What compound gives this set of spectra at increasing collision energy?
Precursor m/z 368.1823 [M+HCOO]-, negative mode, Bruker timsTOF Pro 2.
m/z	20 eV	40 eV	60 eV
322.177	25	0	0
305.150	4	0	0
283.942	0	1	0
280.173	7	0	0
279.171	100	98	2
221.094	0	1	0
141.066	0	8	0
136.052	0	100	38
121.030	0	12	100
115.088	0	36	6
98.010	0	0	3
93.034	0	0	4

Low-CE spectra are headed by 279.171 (C15H23N2O3-); high-CE spectra are headed by 121.030 (C7H5O2-).
1. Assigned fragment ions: 322.177 C16H24N3O4-; 279.171 C15H23N2O3-; 136.052 C6H6N3O-; 121.030 C7H5O2-; 115.088 C5H11N2O-
2. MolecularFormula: C16H25N3O4
3. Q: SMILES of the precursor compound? COc1ccc(CCNC(=O)C(NC(N)=O)C(C)C)cc1OC
4. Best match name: (2S)-2-(carbamoylamino)-N-[2-(3,4-dimethoxyphenyl)ethyl]-3-methylbutanamide
